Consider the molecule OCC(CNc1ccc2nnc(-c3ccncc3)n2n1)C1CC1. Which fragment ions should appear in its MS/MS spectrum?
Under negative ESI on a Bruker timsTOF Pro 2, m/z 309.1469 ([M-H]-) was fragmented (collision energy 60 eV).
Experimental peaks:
[211.0730|8(C10H7N6-) 196.0624|100(C10H6N5-) 184.0629|24(C9H6N5-) 183.0574|3 169.0542|6 168.0564|52 158.0584|4 141.0454|39 117.0462|78 116.0527|3 102.0339|3 92.0492|3 92.0257|3 90.0339|2 83.0518|2(C5H7O-) 79.0292|3]
Ion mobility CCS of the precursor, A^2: 174.8
